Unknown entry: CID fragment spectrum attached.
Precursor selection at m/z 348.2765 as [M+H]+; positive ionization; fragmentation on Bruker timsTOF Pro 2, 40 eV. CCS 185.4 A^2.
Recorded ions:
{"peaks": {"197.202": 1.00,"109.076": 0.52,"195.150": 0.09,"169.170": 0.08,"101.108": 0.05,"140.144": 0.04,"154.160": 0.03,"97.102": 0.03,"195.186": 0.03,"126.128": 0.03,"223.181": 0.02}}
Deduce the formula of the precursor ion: C19H34N5O+. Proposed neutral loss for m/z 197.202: C7H9N3O. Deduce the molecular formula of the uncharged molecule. C19H33N5O. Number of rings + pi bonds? 6. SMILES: CC(NC(=O)N1CCCN(CC2CCCCC2)CC1)c1ccn(C)n1. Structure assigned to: 4-(cyclohexylmethyl)-N-[1-(1-methyl-1H-pyrazol-3-yl)ethyl]-1,4-diazepane-1-carboxamide.
